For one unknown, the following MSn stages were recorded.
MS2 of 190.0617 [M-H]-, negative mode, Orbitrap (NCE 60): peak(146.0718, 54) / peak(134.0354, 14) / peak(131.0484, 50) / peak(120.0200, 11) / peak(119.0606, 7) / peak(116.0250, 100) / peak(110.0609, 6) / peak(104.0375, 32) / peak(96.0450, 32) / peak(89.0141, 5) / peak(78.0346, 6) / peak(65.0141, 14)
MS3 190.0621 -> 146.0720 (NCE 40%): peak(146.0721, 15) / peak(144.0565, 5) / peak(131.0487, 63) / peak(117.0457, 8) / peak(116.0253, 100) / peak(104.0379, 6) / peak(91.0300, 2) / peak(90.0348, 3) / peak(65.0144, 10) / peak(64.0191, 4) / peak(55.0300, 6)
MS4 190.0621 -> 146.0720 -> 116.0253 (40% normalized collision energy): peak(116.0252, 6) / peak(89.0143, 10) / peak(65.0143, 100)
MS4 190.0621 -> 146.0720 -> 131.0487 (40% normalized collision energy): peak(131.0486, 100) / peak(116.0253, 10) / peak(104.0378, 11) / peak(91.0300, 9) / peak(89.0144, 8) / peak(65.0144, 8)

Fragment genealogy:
C9H8N3O2- -(CO2)-> C8H8N3- -(C2H6)-> C6H2N3-
C9H8N3O2- -(CO2)-> C8H8N3- -(CH3)-> C7H5N3-
Formula: C9H9N3O2
Smiles: Cc1cc(C(=O)O)c2cnn(C)c2n1
Name: 1,6-dimethyl-1H-pyrazolo[3,4-b]pyridine-4-carboxylic acid
